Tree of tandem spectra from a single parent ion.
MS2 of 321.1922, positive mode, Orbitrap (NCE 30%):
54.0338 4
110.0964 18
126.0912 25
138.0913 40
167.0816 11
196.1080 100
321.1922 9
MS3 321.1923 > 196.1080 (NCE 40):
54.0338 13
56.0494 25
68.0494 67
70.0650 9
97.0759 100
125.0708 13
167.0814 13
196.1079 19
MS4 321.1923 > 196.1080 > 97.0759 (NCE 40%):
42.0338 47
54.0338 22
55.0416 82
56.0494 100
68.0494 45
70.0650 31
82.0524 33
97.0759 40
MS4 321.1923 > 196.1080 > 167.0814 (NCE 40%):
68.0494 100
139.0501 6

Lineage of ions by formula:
C16H25N4O3+ -(C7H11NO)-> C9H14N3O2+ -(C4H5NO2)-> C5H9N2+
C16H25N4O3+ -(C7H11NO)-> C9H14N3O2+ -(CH3N)-> C8H11N2O2+
1. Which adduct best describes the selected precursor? [M+H]+
2. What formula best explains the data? C16H24N4O3
3. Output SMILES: CCN1C(=O)C2CN(Cc3nc(C(C)(C)C)co3)CCN2C1=O
